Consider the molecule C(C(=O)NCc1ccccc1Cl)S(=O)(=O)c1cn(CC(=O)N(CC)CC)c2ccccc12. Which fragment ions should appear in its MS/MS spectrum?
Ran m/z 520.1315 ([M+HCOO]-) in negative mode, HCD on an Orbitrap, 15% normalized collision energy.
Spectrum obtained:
44.9976	7
307.1111	100
474.1254	86	C23H25ClN3O4S-
